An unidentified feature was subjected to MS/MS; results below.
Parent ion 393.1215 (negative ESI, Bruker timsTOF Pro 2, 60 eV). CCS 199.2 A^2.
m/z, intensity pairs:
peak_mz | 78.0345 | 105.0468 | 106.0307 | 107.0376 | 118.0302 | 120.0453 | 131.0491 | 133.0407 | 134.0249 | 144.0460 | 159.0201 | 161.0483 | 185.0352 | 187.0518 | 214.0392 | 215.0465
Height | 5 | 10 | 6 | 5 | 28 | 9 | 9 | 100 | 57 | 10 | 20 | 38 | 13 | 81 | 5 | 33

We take [M-H]-, so the intact neutral weighs 393.1215 + 1.0073 = 394.1288 Da.
formula_candidates=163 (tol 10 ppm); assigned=C20H18N4O5; error=+2.7 ppm; rdbe=14
MS2 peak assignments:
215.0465 C11H7N2O3-, loss of C9H10N2O2
187.0518 C10H7N2O2-, loss of C10H10N2O3
159.0201 C8H3N2O2-, loss of C12H14N2O3
144.0460 C9H6NO-, loss of C11H11N3O4
134.0249 C7H4NO2-, loss of C13H13N3O3
133.0407 C7H5N2O-, loss of C13H12N2O4
131.0491 C9H7O-, loss of C11H10N4O4
120.0453 C7H6NO-, loss of C13H11N3O4
118.0302 C7H4NO-, loss of C13H13N3O4
Portions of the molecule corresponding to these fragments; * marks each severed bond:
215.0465 *NC(=O)C1CC(=O)N(c2ccc(O*)cc2)C1
159.0201 *c1ccc(-c2noc(=O)[nH]2)cc1
118.0302 *C(=O)Nc1ccc(*)cc1
Pretty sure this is COc1ccc(N2CC(C(=O)Nc3ccc(-c4noc(=O)[nH]4)cc3)CC2=O)cc1 - formula checks out as C20H18N4O5.
